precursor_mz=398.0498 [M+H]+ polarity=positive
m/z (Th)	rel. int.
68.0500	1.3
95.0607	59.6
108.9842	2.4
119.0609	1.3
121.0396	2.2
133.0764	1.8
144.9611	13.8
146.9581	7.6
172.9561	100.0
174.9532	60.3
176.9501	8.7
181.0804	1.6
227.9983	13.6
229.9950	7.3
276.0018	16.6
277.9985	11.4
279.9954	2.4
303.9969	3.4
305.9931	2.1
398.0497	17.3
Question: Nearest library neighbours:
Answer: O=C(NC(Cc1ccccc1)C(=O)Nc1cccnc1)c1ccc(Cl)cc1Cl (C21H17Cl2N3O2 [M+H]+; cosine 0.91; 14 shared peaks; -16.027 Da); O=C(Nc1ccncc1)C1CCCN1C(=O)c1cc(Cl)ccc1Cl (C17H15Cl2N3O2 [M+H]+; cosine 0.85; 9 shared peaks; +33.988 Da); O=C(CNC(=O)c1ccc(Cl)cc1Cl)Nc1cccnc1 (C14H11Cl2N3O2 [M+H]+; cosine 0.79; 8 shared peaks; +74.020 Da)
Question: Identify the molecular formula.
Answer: C17H17Cl2N3O2S
Question: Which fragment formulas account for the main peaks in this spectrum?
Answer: 276.0018 C11H12Cl2NOS+; 227.9983 C10H8Cl2NO+; 172.9561 C7H3Cl2O+; 144.9611 C6H3Cl2+; 95.0607 C5H7N2+
Question: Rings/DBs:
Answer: 10
Question: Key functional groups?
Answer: amide, thioether, benzene ring, pyridine, aryl chloride
Question: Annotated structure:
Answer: CSCCC(NC(=O)c1ccc(Cl)cc1Cl)C(=O)Nc1cccnc1
Question: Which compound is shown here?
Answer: 2-[(2,4-dichlorophenyl)formamido]-4-(methylsulfanyl)-N-(pyridin-3-yl)butanamide
Question: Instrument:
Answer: Bruker timsTOF Pro 2
Question: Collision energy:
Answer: 20/40/60 eV combined
Question: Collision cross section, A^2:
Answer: 197.8
